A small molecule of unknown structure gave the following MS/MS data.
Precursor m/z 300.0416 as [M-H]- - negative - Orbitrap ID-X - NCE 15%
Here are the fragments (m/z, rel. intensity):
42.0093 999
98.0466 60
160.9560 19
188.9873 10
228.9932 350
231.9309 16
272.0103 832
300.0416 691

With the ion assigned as [M-H]-, the free molecule has mass 300.0416 + 1.0073 = 301.0489.
Taking C11H13Cl2N5O from the 29 candidates at 5 ppm (-2.8 ppm error, RDBE 7).
Reading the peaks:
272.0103 C9H8Cl2N5O-, loss of ethylene (C2H4)
98.0466 C2H4N5-, loss of C9H8Cl2O
These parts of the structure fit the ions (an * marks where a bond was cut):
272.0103 *Oc1c(Cl)cc(Cl)cc1CNc1nnnn1C
98.0466 *Nc1nnnn1C
The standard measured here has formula C11H13Cl2N5O and structure CCOc1c(Cl)cc(Cl)cc1CNc1nnnn1C.
